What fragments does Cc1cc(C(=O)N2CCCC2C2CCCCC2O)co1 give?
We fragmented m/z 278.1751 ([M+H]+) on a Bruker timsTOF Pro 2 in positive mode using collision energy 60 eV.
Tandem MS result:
109.029 (100) = C6H5O2+ | 93.071 (2) = C7H9+ | 91.055 (7) = C7H7+ | 81.070 (3) = C6H9+ | 81.034 (18) = C5H5O+
79.055 (4) = C6H7+ | 77.039 (8) = C6H5+
